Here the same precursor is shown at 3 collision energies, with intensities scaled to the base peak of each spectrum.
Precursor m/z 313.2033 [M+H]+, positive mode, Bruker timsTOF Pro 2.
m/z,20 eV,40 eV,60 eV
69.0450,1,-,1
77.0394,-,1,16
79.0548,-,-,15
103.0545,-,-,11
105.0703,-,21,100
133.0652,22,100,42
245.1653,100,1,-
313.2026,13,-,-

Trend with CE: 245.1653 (C15H21N2O+) dominant early, 105.0703 (C8H9+) dominant late.
Main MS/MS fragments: 245.1653 C15H21N2O+, 133.0652 C9H9O+, 105.0703 C8H9+, 103.0545 C8H7+, 79.0548 C6H7+, 77.0394 C6H5+
Empirical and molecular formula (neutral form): C18H24N4O
Please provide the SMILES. CCN1CCN(C(=O)c2c(C)cccc2C)CC1c1ncc[nH]1
Name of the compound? 4-(2,6-dimethylbenzoyl)-1-ethyl-2-(1H-imidazol-2-yl)piperazine
